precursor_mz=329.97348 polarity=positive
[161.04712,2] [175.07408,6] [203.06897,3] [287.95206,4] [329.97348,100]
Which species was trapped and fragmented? [M+H]+
Exact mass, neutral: 328.9661
Chemical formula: C10H8IN3O2
Annotated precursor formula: C10H9IN3O2+
Which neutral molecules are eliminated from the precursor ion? I (an iodine radical) to 203.06897
Any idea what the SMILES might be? Nc1nc(Oc2ccc(I)cc2)cc(=O)[nH]1
Give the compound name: 2-amino-6-(4-iodophenoxy)-4-pyrimidinol
Instrument: Orbitrap ID-X
Collision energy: 20% (normalized)
